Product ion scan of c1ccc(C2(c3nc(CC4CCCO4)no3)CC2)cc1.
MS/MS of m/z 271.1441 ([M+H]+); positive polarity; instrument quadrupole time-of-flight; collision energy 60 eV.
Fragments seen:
| m/z | rel. int. |
|---|---|
| 115.0547 | 100 |
| 91.0546 | 72 |
| 117.0703 | 20 |
| 89.0387 | 3 |
| 65.0390 | 3 |
CCS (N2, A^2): 159.6
